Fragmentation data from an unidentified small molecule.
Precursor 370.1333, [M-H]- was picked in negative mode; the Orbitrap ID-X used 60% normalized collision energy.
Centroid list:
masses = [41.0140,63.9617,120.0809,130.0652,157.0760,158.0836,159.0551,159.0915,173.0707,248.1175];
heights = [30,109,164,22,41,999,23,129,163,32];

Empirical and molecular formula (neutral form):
C18H21N5O2S
Which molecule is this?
N-(2,6-dimethylphenyl)-2,4,6-trimethyl-3-(1H-tetraazol-1-yl)benzenesulfonamide
Assigned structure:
Cc1cccc(C)c1NS(=O)(=O)c1c(C)cc(C)c(-n2cnnn2)c1C
